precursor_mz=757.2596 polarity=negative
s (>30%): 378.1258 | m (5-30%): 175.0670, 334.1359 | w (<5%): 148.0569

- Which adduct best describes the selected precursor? [2M-H]-
- Exact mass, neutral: 379.1332
- Which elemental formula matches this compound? C21H18FN3O3
- Write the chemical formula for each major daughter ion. 378.1258 C21H17FN3O3-, 334.1359 C20H17FN3O-, 175.0670 C10H8FN2-
- Structure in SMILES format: Cc1cc(F)ccc1-n1ccc(C(=O)N2Cc3ccccc3CC2C(=O)O)n1
- Which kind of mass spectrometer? Bruker timsTOF Pro 2
- Collision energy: 40 eV
- Collision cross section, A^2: 260.2
